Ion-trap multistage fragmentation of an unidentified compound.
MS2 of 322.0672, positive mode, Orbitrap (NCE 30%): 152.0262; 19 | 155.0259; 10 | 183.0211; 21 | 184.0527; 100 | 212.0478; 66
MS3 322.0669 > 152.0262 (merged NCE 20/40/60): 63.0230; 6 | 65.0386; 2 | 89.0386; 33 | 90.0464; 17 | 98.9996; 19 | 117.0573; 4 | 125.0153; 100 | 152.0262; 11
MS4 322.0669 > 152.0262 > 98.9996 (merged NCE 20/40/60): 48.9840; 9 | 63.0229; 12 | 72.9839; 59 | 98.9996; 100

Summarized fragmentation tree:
C16H17ClNO2S+ -(C8H10O2S)-> C8H7ClN+ -(C3H3N)-> C5H4Cl+
{"adduct": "[M+H]+", "formula": "C16H16ClNO2S", "class": "Carboxylic acids and derivatives / Amino acids, peptides, and analogues", "smiles": "COC(=O)C(c1ccccc1Cl)N1CCc2sccc2C1", "name": "clopidogrel"}
